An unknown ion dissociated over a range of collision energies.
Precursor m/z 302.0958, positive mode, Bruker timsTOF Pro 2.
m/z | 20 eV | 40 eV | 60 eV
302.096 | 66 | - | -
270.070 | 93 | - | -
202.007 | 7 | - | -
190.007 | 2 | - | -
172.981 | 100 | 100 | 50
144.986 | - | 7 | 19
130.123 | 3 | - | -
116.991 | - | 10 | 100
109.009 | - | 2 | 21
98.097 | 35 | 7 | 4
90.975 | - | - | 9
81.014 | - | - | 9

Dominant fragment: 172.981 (C7H3ClFO2+) at low energy, 116.991 (C5H3ClF+) at high energy.
Question: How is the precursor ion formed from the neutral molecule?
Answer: [M+H]+
Question: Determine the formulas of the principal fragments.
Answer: 270.070 C13H14ClFNO2+, 172.981 C7H3ClFO2+, 144.986 C6H3ClFO+, 116.991 C5H3ClF+, 109.009 C6H2FO+, 98.097 C6H12N+
Question: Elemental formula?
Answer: C14H17ClFNO3
Question: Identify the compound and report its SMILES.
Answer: COC1CN(C(=O)c2cc(F)c(O)c(Cl)c2)CCC1C
